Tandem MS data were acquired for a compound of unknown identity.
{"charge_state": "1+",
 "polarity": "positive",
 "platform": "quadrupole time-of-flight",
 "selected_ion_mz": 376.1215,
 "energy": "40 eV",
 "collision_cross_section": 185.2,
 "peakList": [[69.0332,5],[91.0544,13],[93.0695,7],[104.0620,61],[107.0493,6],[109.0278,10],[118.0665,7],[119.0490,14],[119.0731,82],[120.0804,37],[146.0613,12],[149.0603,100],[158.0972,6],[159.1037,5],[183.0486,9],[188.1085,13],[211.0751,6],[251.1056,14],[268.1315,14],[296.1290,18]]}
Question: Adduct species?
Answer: [M+H]+
Question: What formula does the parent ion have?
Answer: C19H22NO5S+
Question: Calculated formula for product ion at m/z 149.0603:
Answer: C9H9O2+
Question: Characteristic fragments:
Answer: 91.0544 = benzyl/tropylium
Question: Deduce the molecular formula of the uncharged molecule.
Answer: C19H21NO5S
Question: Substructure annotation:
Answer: amide; benzene ring
Question: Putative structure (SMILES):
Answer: CC1Oc2ccccc2OC1C(=O)NCc1ccc(CS(C)(=O)=O)cc1
